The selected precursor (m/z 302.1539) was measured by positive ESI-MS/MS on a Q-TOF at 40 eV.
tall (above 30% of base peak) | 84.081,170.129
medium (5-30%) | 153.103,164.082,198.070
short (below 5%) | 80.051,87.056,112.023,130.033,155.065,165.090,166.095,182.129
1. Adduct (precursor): [M+H]+
2. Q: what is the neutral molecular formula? C13H23N3O3S
3. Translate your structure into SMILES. CC1(CS(=O)(=O)N2CCCC(N3CCNC3=O)C2)CC1
